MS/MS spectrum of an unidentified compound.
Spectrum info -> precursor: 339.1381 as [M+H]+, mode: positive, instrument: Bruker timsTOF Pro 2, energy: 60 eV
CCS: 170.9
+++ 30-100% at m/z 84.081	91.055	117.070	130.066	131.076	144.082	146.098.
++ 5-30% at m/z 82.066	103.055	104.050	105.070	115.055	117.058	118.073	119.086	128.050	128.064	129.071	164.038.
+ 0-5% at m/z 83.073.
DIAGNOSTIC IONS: 91.055 = benzyl/tropylium, 84.081 = tetrahydropyridinium (piperidine type)
FORMULA: C16H22N2O4S
RDBE: 7
SMILES: CC1CN(S(=O)(=O)N2CCCC(C(=O)O)C2)Cc2ccccc21
